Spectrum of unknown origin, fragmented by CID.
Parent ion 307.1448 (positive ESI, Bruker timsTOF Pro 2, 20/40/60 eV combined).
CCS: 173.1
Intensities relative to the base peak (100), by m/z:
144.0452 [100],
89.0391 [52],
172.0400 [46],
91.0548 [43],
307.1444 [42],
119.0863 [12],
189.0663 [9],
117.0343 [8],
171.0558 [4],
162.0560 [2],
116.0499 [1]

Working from [M+H]+: M = 307.1448 - 1.0073 = 306.1375 Da.
Accurate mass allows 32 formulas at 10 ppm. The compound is C19H18N2O2 (+2.3 ppm, 12 rings plus double bonds).
Main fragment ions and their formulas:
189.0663 C10H9N2O2+, loss of C9H10
172.0400 C10H6NO2+, loss of C9H13N
171.0558 C10H7N2O+, loss of C9H12O
144.0452 C9H6NO+, loss of C10H13NO
119.0863 C9H11+, loss of C10H8N2O2
91.0548 C7H7+, loss of C12H12N2O2; benzyl/tropylium
89.0391 C7H5+, loss of C12H14N2O2
Explained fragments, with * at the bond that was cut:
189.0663 *NC(=O)c1cc2ccccc2c(=O)[nH]1
172.0400 *C(=O)c1cc2ccccc2c(=O)[nH]1
144.0452 *c1cc2ccccc2c(=O)[nH]1
119.0863 *CC(C)c1ccccc1
Compound: 1-oxo-N-(2-phenylpropyl)-1,2-dihydroisoquinoline-3-carboxamide. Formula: C19H18N2O2. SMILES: CC(CNC(=O)c1cc2ccccc2c(=O)[nH]1)c1ccccc1.
